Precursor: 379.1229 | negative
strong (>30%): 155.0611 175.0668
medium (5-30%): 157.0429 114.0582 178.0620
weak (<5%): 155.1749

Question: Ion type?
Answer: [M+HCOO]-
Question: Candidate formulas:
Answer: C16H16F2N4O2 (+1.7 ppm), C13H22F4O3S (+6.3 ppm), C8H24Cl2N8S (+7.6 ppm); 68 CHNOPSFCl formulas within 10 ppm
Question: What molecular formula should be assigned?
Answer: C16H16F2N4O2
Question: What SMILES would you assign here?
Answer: Cc1c(C(=O)N2CC(F)CC2C(N)=O)cnn1-c1ccccc1F
Question: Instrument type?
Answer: Bruker timsTOF Pro 2
Question: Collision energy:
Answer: 40 eV
Question: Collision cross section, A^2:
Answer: 191.5
